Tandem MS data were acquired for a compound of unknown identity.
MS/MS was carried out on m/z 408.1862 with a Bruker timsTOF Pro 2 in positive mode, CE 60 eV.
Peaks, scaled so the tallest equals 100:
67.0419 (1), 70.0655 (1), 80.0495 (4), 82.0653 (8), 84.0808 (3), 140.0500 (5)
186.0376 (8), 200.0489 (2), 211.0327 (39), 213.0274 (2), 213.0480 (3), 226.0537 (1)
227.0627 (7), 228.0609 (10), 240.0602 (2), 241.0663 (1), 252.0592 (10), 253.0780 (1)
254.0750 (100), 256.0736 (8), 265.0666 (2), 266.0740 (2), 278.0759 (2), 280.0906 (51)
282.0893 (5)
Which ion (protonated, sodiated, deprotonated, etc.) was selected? [M+H]+. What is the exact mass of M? 407.1780. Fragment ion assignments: 280.0906 C16H14N3S+, 254.0750 C14H12N3S+, 252.0592 C14H10N3S+, 228.0609 C12H10N3S+, 211.0327 C12H7N2S+, 84.0808 C5H10N+, 82.0653 C5H8N+, 80.0495 C5H6N+. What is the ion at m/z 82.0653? C5H8N+. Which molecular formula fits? C22H25N5OS. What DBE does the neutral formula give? 13. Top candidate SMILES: O=C(CN1CCN(c2ncnc3sc(-c4ccccc4)cc23)CC1)N1CCCC1. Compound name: 2-(4-{6-phenylthieno[2,3-d]pyrimidin-4-yl}piperazin-1-yl)-1-(pyrrolidin-1-yl)ethan-1-one.
